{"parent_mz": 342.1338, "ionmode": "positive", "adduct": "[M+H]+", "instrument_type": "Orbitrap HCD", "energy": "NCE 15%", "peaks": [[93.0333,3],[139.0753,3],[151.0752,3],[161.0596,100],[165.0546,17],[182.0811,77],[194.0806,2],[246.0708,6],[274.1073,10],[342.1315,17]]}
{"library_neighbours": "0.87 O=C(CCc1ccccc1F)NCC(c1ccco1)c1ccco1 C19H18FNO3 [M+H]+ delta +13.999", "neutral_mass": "341.1263", "formula": "C19H19NO5", "fragments": "274.1073 C15H16NO4+, 182.0811 C9H12NO3+, 165.0546 C9H9O3+, 161.0596 C10H9O2+, 93.0333 C6H5O+", "smiles": "COc1cc(OC)cc(C(=O)NCC(c2ccco2)c2ccco2)c1"}
